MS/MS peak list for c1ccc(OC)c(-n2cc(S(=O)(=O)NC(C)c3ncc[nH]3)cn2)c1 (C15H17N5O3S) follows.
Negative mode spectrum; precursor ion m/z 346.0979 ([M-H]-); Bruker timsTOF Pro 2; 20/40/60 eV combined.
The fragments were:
strong (>30%): 252.0437 [C10H10N3O3S-]
medium (5-30%): 77.9660 [NO2S-] 131.0361 142.0847 173.0703 210.0735 255.1258 300.1214
